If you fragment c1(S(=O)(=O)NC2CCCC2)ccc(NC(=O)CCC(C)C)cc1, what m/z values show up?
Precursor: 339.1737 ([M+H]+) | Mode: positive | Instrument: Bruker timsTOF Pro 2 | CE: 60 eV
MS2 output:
**mid (5-30%)** 80.050, 94.065, 118.064
**high (>30%)** 81.071, 92.050, 93.058, 108.045, 147.069
